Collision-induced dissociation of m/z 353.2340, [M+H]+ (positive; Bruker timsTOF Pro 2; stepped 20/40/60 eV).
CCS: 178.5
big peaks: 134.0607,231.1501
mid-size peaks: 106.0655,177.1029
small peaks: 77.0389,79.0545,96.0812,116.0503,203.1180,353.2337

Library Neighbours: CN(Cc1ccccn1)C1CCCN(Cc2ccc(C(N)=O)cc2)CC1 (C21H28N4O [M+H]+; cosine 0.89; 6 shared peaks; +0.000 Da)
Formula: C21H28N4O
Precursor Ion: C21H29N4O+
Fragments: 231.1501 C14H19N2O+; 177.1029 C10H13N2O+; 134.0607 C8H8NO+; 106.0655 C7H8N+; 79.0545 C6H7+
Rdbe: 10
Groups: amide, tertiary amine, benzene ring, pyridine
Smiles: CN(Cc1ccccn1)C1CCCN(Cc2cccc(C(N)=O)c2)CC1
